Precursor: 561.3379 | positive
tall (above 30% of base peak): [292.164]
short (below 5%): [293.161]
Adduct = [2M+Na]+
Formula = C13H23N3O3
Instrument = Bruker timsTOF Pro 2
Collision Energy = 20 eV
Ccs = 248.2
